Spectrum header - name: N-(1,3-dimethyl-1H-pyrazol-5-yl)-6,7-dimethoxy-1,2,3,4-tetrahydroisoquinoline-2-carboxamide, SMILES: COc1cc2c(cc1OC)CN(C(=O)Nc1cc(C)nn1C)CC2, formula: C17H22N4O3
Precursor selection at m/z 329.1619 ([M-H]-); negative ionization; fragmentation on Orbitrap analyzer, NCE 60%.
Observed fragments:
Strong [30-100%]:
95.048,110.072,161.048,176.071
Medium [5-30%]:
41.998,103.030,108.056,118.066,121.040,130.066,133.040,135.045,147.019,147.032,149.060,162.055,174.055
Weak [0-5%]:
121.028,134.037,159.032
